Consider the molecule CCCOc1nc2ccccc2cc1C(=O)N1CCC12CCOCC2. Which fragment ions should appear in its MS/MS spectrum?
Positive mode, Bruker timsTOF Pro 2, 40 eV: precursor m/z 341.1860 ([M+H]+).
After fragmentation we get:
BIG PEAKS [30-100%] | 172.040 214.087
MID-SIZE PEAKS [5-30%] | 174.056
SMALL PEAKS [0-5%] | 116.050 128.051 186.093 190.050
